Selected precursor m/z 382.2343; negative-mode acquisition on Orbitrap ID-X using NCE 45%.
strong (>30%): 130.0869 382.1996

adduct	[M-H]-
neutral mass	383.2420
formula	C19H33N3O5
